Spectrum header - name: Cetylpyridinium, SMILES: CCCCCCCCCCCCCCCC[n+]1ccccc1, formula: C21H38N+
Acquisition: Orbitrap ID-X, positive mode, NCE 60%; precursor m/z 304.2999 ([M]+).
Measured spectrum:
strong (>30%): 80.0490 [C5H6N+]
medium (5-30%): 41.0384 [C3H5+] 43.0540 [C3H7+] 57.0696 [C4H9+]
weak (<5%): 71.0851 [C5H11+]
